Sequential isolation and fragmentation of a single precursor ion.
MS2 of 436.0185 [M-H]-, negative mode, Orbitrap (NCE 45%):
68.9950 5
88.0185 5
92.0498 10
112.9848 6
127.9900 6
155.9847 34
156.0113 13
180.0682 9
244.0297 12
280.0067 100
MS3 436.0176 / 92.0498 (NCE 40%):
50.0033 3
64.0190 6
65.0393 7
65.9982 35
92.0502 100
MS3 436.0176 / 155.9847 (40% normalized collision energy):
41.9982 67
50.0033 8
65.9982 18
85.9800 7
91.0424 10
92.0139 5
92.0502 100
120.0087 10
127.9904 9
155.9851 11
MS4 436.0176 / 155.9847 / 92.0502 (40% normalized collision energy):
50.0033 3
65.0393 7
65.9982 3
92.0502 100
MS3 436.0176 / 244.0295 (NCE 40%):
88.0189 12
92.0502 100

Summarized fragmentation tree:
C18H15ClN3O4S2-, minus C12H9ClN2O4S2 gives C6H6N-
Q: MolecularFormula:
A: C18H16ClN3O4S2
Q: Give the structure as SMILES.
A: c1cccc(NS(=O)(=O)c2cc(S(=O)(=O)Nc3ccccc3)c(Cl)cc2N)c1
